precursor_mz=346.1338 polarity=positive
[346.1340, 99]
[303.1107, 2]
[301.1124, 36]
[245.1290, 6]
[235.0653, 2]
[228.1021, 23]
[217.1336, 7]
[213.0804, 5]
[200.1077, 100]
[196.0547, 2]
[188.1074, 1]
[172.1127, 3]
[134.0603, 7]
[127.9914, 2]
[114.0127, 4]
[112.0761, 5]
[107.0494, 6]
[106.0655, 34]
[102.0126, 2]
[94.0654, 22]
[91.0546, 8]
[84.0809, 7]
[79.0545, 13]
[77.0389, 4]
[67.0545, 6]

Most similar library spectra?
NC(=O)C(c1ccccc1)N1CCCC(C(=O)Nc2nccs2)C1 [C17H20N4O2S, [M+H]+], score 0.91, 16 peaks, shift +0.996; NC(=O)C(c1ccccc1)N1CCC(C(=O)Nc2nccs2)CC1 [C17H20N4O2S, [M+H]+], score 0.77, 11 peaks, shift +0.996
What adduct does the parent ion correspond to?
[M+H]+
Possible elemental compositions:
C24H15N3 (-0.2 ppm), C16H19N5O2S (+1.7 ppm), C12H24FNO7S (+2.2 ppm); 67 CHNOPSFCl formulas within 10 ppm
Which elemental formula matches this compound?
C16H19N5O2S
Functional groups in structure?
amide, tertiary amine, benzene ring, piperidine
Which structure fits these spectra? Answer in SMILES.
NC(=O)C(c1ccccc1)N1CCCC(C(=O)Nc2nncs2)C1
Instrument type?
Bruker timsTOF Pro 2
Which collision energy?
stepped 20/40/60 eV
Collision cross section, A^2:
177.4
